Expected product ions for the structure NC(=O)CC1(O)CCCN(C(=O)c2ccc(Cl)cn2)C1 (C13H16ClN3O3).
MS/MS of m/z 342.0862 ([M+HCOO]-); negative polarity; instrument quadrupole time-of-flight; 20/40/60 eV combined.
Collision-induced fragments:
| m/z | rel. int. | ion |
|---|---|---|
| 201.067 | 3 | C11H9N2O2- |
| 209.048 | 6 | C10H10ClN2O- |
| 237.043 | 100 | C11H10ClN2O2- |
| 296.082 | 35 | C13H15ClN3O3- |
